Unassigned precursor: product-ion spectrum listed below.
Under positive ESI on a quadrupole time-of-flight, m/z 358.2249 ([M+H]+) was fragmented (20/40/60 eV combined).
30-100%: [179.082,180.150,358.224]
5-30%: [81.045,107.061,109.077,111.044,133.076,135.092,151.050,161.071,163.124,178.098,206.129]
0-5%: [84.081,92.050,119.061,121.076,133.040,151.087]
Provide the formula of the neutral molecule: C19H27N5O2. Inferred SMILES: CCn1nccc1C1CCN(C(=O)C2CCCOC2c2ncc[nH]2)CC1.
